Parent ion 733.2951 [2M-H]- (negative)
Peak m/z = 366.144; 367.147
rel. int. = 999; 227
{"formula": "C18H20F3N3O2", "instrument": "Bruker timsTOF Pro 2", "collision_energy": "40 eV", "ccs": "256.3"}
